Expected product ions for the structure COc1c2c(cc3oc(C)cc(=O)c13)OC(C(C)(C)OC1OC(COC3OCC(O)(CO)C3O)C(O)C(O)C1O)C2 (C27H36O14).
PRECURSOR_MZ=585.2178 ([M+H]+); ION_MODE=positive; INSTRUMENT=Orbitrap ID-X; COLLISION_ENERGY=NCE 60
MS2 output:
Ion m/z,height %,annotation
203.0704,24,C12H11O3+
205.0495,8,C11H9O4+
216.0420,27,C12H8O4+
217.0498,8,C12H9O4+
219.0653,35,C12H11O4+
231.0653,69,C13H11O4+
241.0861,9,C15H13O3+
243.0653,40,C14H11O4+
245.1172,9,C15H17O3+
258.0886,9,C15H14O4+
273.1123,70,C16H17O4+
291.1229,100,C16H19O5+
